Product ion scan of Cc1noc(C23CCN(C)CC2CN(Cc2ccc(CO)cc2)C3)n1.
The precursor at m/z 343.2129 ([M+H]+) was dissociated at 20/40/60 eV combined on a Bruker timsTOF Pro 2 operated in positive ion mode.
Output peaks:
77.039 / 26 C6H5+,
79.055 / 2 C6H7+,
91.055 / 27 C7H7+,
93.070 / 31 C7H9+,
108.081 / 2 C7H10N+,
121.065 / 47 C8H9O+,
192.114 / 3 C10H14N3O+,
221.140 / 4 C11H17N4O+,
223.156 / 3 C11H19N4O+,
341.198 / 3,
343.214 / 100 C19H27N4O2+
Collision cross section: 185.5
